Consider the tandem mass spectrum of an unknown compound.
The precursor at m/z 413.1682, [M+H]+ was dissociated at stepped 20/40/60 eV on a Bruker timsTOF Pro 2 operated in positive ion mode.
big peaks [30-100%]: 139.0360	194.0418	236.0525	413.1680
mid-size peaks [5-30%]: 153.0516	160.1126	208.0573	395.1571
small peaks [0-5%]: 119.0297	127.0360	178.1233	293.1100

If [M+H]+ is correct, the neutral compound is 413.1682 - 1.0073 = 412.1609 Da.
149 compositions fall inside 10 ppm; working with C23H22F2N2O3 (+2.6 ppm; RDBE 13).
My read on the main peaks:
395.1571 C23H21F2N2O2+, loss of water (H2O)
236.0525 C12H8F2NO2+, loss of C11H15NO
208.0573 C11H8F2NO+, loss of C12H15NO2
194.0418 C10H6F2NO+, loss of C13H17NO2
160.1126 C11H14N+, loss of C12H9F2NO3
Rough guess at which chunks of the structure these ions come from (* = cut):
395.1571 *C(C)CN(CC(*)c1ccccc1)C(=O)CCc1ncc(-c2c(F)cccc2F)o1
236.0525 *C(=O)CCc1ncc(-c2c(F)cccc2F)o1
208.0573 *CCc1ncc(-c2c(F)cccc2F)o1
194.0418 *Cc1ncc(-c2c(F)cccc2F)o1
Verdict: CC1CN(C(=O)CCc2ncc(-c3c(F)cccc3F)o2)CC(c2ccccc2)O1 (formula C23H22F2N2O3).
